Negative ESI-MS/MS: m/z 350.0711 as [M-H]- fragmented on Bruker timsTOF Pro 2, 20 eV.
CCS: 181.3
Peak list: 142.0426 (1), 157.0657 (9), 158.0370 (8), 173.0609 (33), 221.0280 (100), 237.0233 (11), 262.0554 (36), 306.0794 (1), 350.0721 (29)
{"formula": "C16H17NO6S", "smiles": "COc1ccc(S(=O)(=O)N2CCOCC2C(=O)O)c2ccccc12", "name": "4-[(4-methoxynaphthalen-1-yl)sulfonyl]morpholine-3-carboxylic acid"}
